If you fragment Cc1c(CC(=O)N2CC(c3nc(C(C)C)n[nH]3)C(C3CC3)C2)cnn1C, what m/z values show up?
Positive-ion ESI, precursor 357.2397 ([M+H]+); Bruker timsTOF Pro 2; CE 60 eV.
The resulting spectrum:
94.0643	22
96.0557	37
97.0761	21
108.0562	47
109.0761	999
110.0973	45
112.0870	127
138.1042	91
148.0868	27
150.1021	38
150.1066	29
151.0958	36
151.1120	29
162.1024	89
165.1123	26
192.1503	195
